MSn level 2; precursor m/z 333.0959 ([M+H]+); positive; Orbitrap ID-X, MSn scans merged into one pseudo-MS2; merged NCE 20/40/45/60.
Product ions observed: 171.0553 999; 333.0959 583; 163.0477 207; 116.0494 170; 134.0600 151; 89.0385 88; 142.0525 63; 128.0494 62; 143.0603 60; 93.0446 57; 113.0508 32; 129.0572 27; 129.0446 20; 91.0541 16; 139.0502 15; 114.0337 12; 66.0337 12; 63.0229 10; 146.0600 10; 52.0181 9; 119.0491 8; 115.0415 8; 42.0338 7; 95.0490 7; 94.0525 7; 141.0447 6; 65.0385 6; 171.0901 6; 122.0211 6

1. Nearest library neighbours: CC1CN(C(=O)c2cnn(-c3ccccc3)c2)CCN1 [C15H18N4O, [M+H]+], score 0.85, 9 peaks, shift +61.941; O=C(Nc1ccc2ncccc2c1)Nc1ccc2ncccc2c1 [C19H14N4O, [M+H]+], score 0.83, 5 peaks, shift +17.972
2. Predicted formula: C16H11F3N4O
3. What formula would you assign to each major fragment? 171.0553 C10H7N2O+, 163.0477 C6H6F3N2+, 143.0603 C9H7N2+, 142.0525 C9H6N2+, 128.0494 C9H6N+, 93.0446 C5H5N2+
4. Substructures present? amide, benzene ring, pyridine, pyrimidine, trifluoromethyl
5. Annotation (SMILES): Cc1nc(C(=O)Nc2cccc3ncccc23)cc(C(F)(F)F)n1
